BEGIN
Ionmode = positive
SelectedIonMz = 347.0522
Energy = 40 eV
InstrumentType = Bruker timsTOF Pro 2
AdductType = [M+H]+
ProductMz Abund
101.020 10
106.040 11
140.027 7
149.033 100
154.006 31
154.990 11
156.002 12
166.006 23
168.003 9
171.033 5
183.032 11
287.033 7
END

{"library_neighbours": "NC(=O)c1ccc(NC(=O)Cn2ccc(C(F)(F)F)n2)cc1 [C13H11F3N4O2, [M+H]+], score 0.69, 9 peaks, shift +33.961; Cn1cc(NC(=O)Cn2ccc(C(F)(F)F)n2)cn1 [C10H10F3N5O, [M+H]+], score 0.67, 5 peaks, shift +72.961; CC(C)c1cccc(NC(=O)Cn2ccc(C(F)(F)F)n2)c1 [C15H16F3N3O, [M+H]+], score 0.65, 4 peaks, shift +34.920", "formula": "C13H10ClF3N4O2", "fragments": "183.032 C8H8ClN2O+, 166.006 C8H5ClNO+, 154.006 C7H5ClNO+, 149.033 C5H4F3N2+, 106.040 C5H4N3+", "rdbe": "9", "smiles": "NC(=O)c1ccc(NC(=O)Cn2ccc(C(F)(F)F)n2)cc1Cl"}
